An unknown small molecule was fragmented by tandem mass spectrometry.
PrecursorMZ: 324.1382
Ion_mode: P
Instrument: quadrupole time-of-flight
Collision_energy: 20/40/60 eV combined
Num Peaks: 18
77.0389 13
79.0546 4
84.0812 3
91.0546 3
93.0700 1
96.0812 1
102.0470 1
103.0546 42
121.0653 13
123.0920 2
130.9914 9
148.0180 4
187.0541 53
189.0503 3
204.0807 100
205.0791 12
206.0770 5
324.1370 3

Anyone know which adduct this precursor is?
[M+H]+
Exact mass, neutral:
323.1304
Formula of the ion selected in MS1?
C15H22N3O3S+
Product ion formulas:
121.0653 C8H9O+; 103.0546 C8H7+; 77.0389 C6H5+
Lost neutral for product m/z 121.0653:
C7H13N3O2S
Hallmark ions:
91.0546 = benzyl/tropylium; 77.0389 = phenyl
Best-fit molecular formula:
C15H21N3O3S
Ring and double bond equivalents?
7
Translate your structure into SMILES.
CC(C)Cn1cnc(S(=O)(=O)NC(CO)c2ccccc2)c1
